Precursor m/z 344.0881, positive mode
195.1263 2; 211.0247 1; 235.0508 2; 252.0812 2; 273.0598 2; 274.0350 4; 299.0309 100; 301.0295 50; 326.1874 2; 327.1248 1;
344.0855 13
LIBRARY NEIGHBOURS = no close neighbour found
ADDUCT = [M+Na]+
NEUTRAL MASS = 321.0993
FORMULA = C14H16ClN5O2
FRAGMENTS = 299.0309 C12H9ClN4NaO2+
SMILES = CCNC(=O)NC(=O)CNc1cc(Cl)ccc1-n1cccn1
INSTRUMENT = Bruker timsTOF Pro 2
COLLISION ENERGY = 20 eV
CCS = 180.9
